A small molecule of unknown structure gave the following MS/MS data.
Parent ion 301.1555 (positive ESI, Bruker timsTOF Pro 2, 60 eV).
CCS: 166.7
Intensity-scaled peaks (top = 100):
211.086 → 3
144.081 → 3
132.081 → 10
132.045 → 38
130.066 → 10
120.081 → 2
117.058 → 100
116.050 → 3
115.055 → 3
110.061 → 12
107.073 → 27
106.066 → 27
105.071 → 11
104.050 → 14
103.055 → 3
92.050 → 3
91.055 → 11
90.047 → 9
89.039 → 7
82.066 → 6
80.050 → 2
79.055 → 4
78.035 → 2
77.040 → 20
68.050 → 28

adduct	[M+H]+
formula	C17H20N2O3
groups	amide; benzene ring
smiles	Cc1noc(C)c1CCC(=O)N1CCOCc2ccccc21
